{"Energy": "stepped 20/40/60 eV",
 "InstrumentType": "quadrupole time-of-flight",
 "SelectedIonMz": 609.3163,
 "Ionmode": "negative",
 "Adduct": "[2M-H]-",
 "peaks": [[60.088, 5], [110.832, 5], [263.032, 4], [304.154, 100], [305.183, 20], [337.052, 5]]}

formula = C17H23NO4
fragments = 304.154 C17H22NO4-
